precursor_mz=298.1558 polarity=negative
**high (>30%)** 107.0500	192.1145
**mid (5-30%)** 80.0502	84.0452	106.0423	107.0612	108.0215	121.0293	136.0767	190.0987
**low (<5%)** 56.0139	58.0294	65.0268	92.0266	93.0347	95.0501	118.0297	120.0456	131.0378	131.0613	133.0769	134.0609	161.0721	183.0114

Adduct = [M-H]-
Formula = C17H21N3O2
Smiles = CN(Cc1cccc(O)c1)C(=O)C1CCc2cnn(C)c2C1
Instrument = Orbitrap ID-X
Collision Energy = 60% (normalized)
